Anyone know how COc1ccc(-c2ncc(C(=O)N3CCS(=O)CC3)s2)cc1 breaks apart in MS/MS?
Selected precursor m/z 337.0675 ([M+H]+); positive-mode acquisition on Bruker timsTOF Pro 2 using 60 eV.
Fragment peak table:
134.0608 100
190.0327 65
151.0217 64
149.0300 62
177.0250 49
149.0062 41
133.0530 40
205.0559 40
192.0484 37
164.0298 34
218.0642 28
162.0376 12
175.0452 12
174.0380 12
193.0199 12
176.0174 10
Ion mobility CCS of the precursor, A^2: 178.5
